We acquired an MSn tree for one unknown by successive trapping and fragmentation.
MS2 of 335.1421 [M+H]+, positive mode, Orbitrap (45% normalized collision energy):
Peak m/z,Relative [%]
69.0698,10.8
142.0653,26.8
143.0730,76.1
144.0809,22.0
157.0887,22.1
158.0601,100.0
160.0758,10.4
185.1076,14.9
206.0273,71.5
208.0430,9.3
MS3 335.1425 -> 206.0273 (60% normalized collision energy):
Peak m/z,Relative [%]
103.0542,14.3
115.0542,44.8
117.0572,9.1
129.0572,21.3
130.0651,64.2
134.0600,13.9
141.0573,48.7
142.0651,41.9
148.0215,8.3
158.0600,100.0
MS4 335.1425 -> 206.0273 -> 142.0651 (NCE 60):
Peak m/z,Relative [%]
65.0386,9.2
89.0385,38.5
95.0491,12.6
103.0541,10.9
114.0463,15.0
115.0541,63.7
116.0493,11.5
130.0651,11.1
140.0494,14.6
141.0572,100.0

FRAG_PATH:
C17H23N2O3S+ -(C7H15NO)-> C10H8NO2S+ -(O2S)-> C10H8N+
Question: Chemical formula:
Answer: C17H22N2O3S
Question: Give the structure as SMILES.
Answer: CCC1(C)COCCN1S(=O)(=O)c1c(C)ccc2ncccc12
